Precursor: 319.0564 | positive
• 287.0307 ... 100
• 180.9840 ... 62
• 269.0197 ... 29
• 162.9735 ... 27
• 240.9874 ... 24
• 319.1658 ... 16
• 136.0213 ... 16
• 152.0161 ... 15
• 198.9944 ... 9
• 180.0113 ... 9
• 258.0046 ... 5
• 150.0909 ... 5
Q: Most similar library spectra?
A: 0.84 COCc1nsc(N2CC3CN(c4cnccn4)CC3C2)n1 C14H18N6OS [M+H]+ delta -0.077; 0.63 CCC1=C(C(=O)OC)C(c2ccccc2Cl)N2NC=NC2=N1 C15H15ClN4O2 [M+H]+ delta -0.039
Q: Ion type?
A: [M+H]+
Q: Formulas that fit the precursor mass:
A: C14H10N2O7 (+1.0 ppm), C15H14N2O2S2 (-1.7 ppm), C7H13ClF2N6O2S (+4.4 ppm); 44 CHNOPSFCl formulas within 5 ppm
Q: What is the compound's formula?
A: C15H14N2O2S2
Q: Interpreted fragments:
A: 287.0307 C14H11N2OS2+, 269.0197 C14H9N2S2+, 152.0161 C7H6NOS+, 136.0213 C7H6NS+
Q: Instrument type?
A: Orbitrap ID-X
Q: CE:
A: NCE 20%
